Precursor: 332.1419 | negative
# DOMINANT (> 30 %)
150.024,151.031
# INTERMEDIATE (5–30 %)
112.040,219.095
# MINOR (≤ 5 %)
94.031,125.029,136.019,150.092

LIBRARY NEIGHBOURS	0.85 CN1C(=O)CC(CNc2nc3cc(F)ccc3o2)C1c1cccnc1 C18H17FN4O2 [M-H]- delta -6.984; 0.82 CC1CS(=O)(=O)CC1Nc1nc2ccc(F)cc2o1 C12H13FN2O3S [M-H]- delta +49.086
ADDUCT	[M-H]-
NEUTRAL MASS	333.1489
CANDIDATE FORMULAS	C17H20FN3O3 (+0.9 ppm), C15H22F3N3S (+1.6 ppm), C11H22F3N3O5 (-5.9 ppm); 47 CHNOPSFCl formulas within 10 ppm
FORMULA	C17H20FN3O3
GROUPS	amide, alcohol, benzene ring, piperidine, aryl fluoride
NAME	N-cyclopropyl-2-[1-(5-fluoro-1,3-benzoxazol-2-yl)piperidin-4-yl]-2-hydroxyacetamide
SMILES	O=C(NC1CC1)C(O)C1CCN(c2nc3cc(F)ccc3o2)CC1
INSTRUMENT	Bruker timsTOF Pro 2
COLLISION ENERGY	40 eV
CCS	185.4
